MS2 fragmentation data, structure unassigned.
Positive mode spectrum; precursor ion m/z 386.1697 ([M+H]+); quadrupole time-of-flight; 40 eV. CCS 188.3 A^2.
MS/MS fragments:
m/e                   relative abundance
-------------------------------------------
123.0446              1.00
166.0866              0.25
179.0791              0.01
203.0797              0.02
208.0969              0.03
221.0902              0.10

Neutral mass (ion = [M+H]+): 386.1697 - 1.0073 = 385.1624 Da.
Accurate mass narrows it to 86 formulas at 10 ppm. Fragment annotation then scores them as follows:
C18H22F3N3O3 +2.8 ppm, 100%
C16H19N9O3 +3.5 ppm, 100%
C20H23N3O5 -3.5 ppm, 100%
Equally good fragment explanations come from C18H22F3N3O3 and C16H19N9O3. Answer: C18H22F3N3O3, with +2.8 ppm error and RDBE 8.
Assign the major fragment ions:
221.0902 C9H12F3N2O+, loss of C9H11NO2
208.0969 C11H14NO3+, loss of C7H9F3N2
166.0866 C9H12NO2+, loss of C9H11F3N2O
123.0446 C7H7O2+, loss of C11H16F3N3O
In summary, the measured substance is CCc1ccc(C(=O)N2CCOCC2c2c(C)nn(CC(F)(F)F)c2C)o1, of composition C18H22F3N3O3.
